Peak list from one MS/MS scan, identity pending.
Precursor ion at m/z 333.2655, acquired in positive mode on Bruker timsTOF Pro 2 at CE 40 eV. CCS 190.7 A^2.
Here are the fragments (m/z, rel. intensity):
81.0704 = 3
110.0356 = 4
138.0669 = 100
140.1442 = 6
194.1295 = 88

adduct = [M+H]+
neutral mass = 332.2576
fragments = 194.1295 C10H16N3O+, 140.1442 C9H18N+, 138.0669 C6H8N3O+, 81.0704 C6H9+
formula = C19H32N4O
rdbe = 6
smiles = c1(CC)c(NC(=O)N2CCC(C)C3(CCC3)C2)cnn1CC(C)C
